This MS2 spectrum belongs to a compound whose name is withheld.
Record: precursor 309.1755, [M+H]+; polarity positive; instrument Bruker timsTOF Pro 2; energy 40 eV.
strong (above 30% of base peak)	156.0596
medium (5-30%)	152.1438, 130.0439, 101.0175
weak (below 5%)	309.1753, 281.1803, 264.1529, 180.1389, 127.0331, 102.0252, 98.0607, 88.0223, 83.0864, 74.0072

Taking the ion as [M+H]+, the neutral mass is 309.1755 - 1.0073 = 308.1682 Da.
Even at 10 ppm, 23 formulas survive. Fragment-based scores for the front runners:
C12H25FN4O2S 0.0 ppm, 100%
C13H29N2O2PS -1.7 ppm, 100%
C15H24N4OS +3.7 ppm, 100%
Fragment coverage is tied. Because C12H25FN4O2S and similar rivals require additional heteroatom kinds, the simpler C15H24N4OS is chosen (+3.7 ppm; RDBE 6).
Interpreting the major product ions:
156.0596 C6H10N3S+, loss of C9H15NO
152.1438 C10H18N+, loss of C5H7N3OS
130.0439 C4H8N3S+, loss of C11H17NO
101.0175 C3H5N2S+, loss of C12H20N2O
83.0864 C6H11+, loss of C9H14N4OS
Fragment-to-structure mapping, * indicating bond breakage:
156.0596 *CCN(*)c1nc(CC)ns1
130.0439 *N(*)c1nc(CC)ns1
101.0175 *Cc1nsc(*)n1
83.0864 *C1CCCCC1
Formula C15H24N4OS - structure CCc1nsc(N2CCNC(=O)C2CC2CCCCC2)n1.
